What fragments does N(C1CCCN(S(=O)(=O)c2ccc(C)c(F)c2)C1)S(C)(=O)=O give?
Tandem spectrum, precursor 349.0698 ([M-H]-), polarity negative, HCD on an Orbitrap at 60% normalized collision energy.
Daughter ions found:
**Dominant** 93.9969 109.0461
**Intermediate** 63.9624 78.9734 78.9859 124.0571 173.0081 188.0191
